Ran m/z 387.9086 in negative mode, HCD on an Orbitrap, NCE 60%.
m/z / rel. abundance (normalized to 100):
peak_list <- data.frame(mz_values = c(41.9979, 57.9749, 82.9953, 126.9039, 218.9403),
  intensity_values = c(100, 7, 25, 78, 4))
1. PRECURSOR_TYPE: [M-H]-
2. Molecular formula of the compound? C11H8IN3OS2
3. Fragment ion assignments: 41.9979 CNO-
4. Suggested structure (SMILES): O=C(NC(=S)Nc1ccc(I)cn1)c1cccs1
5. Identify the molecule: N-[(5-iodopyridin-2-yl)carbamothioyl]thiophene-2-carboxamide
